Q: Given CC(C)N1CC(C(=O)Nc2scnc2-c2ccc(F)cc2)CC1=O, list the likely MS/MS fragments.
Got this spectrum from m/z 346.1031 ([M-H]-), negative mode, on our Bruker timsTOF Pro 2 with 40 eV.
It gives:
tall	193.024, 346.104, 159.036, 192.017
medium	166.013, 140.071, 304.057, 165.005
short	274.022, 275.030, 112.076, 186.060, 312.116, 134.040, 191.008
Collision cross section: 182.5
